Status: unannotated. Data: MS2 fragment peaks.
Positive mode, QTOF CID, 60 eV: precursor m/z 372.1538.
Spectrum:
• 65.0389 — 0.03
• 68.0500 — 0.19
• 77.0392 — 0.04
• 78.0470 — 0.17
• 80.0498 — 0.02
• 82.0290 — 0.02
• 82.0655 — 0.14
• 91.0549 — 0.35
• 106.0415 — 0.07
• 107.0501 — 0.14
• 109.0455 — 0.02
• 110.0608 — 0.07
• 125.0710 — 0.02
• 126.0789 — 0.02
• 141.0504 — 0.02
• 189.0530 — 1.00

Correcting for [M+H]+, the parent compound comes out at 372.1538 - 1.0073 = 371.1465 Da.
Mass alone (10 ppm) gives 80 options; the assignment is C17H20F3N3O3, error +2.3 ppm, RDBE 8.
Which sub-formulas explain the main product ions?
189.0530 C9H8F3O+, loss of C8H13N3O2
82.0655 C5H8N+, loss of C12H13F3N2O3
68.0500 C4H6N+, loss of C13H15F3N2O3
Substructure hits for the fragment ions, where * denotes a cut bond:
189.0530 *Cc1cccc(OCC(F)(F)F)c1
The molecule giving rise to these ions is Cc1noc(C)c1CN(C)C(=O)NCc1cccc(OCC(F)(F)F)c1 (C17H20F3N3O3).
